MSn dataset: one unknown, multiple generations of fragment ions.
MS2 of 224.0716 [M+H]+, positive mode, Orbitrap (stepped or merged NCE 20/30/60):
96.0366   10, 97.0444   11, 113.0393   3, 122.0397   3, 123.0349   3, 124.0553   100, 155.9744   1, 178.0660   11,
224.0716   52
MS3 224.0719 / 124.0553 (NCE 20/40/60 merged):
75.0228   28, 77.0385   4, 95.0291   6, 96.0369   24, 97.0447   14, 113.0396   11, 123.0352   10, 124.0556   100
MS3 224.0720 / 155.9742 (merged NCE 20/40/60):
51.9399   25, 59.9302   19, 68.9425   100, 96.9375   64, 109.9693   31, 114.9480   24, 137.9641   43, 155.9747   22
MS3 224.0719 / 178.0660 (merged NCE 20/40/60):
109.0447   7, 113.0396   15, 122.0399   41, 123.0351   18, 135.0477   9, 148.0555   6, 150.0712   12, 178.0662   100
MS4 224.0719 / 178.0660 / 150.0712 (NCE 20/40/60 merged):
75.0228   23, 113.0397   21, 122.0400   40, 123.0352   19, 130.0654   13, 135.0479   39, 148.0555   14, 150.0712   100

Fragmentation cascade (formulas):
C11H11FNO3+, minus C4H4O3 gives C7H7FN+
C11H11FNO3+, minus CH2O2 gives C10H9FNO+, minus CO gives C9H9FN+
Candidate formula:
C11H10FNO3
Suggested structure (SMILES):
c1(N2CC(C(=O)O)CC2=O)ccc(F)cc1
